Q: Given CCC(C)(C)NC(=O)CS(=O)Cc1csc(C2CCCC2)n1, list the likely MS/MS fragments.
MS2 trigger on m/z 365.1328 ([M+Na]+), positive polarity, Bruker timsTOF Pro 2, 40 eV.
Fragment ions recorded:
**S (> 30 %)** 199.0647
**M (5–30 %)** 123.0674; 137.0818; 201.0625
**W (≤ 5 %)** 136.0757; 151.0840; 151.0971; 177.0647
CCS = 189.2
